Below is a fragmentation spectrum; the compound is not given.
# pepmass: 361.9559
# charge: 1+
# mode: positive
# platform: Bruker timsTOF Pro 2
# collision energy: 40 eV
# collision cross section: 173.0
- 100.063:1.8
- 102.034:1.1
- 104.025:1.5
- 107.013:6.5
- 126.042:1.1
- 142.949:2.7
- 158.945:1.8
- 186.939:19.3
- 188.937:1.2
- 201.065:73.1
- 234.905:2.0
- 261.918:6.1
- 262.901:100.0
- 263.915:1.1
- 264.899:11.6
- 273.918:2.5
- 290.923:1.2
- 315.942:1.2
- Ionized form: [M+H]+
- Exact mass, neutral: 360.9480
- Ion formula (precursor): C9H9BrN5O4S+
- Major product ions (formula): 262.901 C7H4BrO4S+, 261.918 C7H5BrNO3S+
- What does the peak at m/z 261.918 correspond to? C7H5BrNO3S+
- what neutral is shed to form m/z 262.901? C2H5N5
- Determine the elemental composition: C9H8BrN5O4S
- In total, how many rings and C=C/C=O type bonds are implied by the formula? 8
- functional_groups: carboxylic acid; aniline nitrogen; sulfonamide; benzene ring; aryl bromide
- Structural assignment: Cn1nnc(NS(=O)(=O)c2ccc(Br)c(C(=O)O)c2)n1
